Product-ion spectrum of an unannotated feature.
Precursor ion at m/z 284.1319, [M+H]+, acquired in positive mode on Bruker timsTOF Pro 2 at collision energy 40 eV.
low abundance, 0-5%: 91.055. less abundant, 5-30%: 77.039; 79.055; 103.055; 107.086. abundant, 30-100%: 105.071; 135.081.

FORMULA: C14H21NO3S
GROUPS: methoxy, tertiary amine, benzene ring
NAME: 3-{[(2-methoxy-5-methylphenyl)methyl](methyl)amino}-1lambda6-thiolane-1,1-dione
SMILES: COc1ccc(C)cc1CN(C)C1CCS(=O)(=O)C1
